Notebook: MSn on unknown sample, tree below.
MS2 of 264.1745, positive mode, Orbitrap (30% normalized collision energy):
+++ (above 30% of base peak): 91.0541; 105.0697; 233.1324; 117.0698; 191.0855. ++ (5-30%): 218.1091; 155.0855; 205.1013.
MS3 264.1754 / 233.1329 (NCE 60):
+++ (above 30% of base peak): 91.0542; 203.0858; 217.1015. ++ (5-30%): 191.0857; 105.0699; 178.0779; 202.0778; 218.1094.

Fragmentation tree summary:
C19H22N+, minus CH5N gives C18H17+
adduct: [M+H]+
formula: C19H21N
smiles: CNCCC=C1c2ccccc2CCc2ccccc21
name: nortriptyline
